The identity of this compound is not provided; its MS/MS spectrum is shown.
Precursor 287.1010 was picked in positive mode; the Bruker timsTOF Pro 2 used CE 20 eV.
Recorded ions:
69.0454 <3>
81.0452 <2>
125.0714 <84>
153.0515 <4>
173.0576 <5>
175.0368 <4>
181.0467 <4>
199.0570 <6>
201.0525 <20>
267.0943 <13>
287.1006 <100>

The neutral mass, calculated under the [M+H]+ assumption, is 287.1010 - 1.0073 = 286.0937 Da.
39 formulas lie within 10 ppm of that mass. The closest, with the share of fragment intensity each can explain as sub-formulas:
C6H13F3N8S +0.4 ppm, 96%
C13H13F3N2O2 +2.8 ppm, 100%
C9H20FN2O3PS +7.3 ppm, 100%
Result: C13H13F3N2O2 (+2.8 ppm, RDBE 7). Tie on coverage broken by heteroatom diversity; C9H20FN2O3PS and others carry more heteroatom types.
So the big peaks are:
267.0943 C13H13F2N2O2+, loss of hydrogen fluoride (FH)
201.0525 C10H8F3O+, loss of C3H6N2O
199.0570 C10H9F2O2+, loss of C3H5FN2
175.0368 C8H6F3O+, loss of C5H8N2O
173.0576 C9H8F3+, loss of C4H6N2O2
153.0515 C9H7F2+, loss of C4H7FN2O2
125.0714 C6H9N2O+, loss of C7H5F3O
69.0454 C3H5N2+, loss of C10H9F3O2
Putative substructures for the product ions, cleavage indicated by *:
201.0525 *CC(*)COc1cccc(C(F)(F)F)c1
175.0368 *COc1cccc(C(F)(F)F)c1
125.0714 *CC(O)Cn1cccn1
69.0454 *n1cccn1
These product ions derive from FC(F)(F)c1cccc(OCC(O)Cn2cccn2)c1, molecular formula C13H13F3N2O2.
Stereochemistry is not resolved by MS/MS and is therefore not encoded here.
